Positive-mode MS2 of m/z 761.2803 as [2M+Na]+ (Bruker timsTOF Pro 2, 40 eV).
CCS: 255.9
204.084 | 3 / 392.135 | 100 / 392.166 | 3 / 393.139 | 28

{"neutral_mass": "369.1437", "formula": "C18H19N5O4"}
